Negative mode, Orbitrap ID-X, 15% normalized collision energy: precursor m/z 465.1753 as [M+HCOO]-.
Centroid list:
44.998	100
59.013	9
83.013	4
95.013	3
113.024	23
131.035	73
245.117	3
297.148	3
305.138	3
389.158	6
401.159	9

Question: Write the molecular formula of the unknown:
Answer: C22H28O8
Question: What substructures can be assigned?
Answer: ester; lactone; alcohol
Question: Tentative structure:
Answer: C12C(=C)C(=O)OC1C=C(C)C(OC(C)=O)CC=C(C)CC2OC(=O)C(=CCO)CO
Question: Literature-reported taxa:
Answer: Schkuhria pinnata, Eupatorium cannabinum, Eupatorium glehnii, among others
